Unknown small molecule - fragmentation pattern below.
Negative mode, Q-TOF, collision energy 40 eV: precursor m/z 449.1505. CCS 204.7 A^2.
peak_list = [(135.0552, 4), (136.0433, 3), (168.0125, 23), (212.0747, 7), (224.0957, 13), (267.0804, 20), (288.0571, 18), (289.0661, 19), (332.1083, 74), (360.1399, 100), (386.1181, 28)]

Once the [M+HCOO]- adduct is accounted for, M = 449.1505 - 44.9982 = 404.1523 Da.
10 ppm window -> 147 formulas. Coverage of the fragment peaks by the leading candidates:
C19H21F5N2O2 -0.1 ppm, 94%
C19H24N4O4S +1.2 ppm, 94%
C20H20N8S -2.1 ppm, 94%
Equal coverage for C19H24N4O4S and C20H20N8S in the MS/MS; the formula we report is C19H24N4O4S (+1.2 ppm, RDBE 10).
How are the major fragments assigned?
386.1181 C19H20N3O4S-, loss of CH5NO2
360.1399 C18H22N3O3S-, loss of C2H3NO3
332.1083 C16H18N3O3S-, loss of C4H7NO3
289.0661 C14H13N2O3S-, loss of C6H12N2O3
267.0804 C12H15N2O3S-, loss of C8H10N2O3
212.0747 C10H14NO2S-, loss of C10H11N3O4
168.0125 C7H6NO2S-, loss of C13H19N3O4
136.0433 C4H10NO2S-, loss of C16H15N3O4
135.0552 C7H7N2O-, loss of C13H18N2O5S
Rough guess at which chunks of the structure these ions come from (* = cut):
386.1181 *C(=O)Nc1cccc(C(=O)NCc2ccc(S(=O)(=O)N(CC)CC)cc2)c1
360.1399 *Nc1cccc(C(=O)NCc2ccc(S(=O)(=O)N(CC)CC)cc2)c1
289.0661 *Nc1cccc(C(=O)NCc2ccc(S(*)(=O)=O)cc2)c1
267.0804 *C(=O)NCc1ccc(S(=O)(=O)N(CC)CC)cc1
Structure: N(C(N)=O)c1cccc(C(=O)NCc2ccc(S(=O)(=O)N(CC)CC)cc2)c1 (C19H24N4O4S).
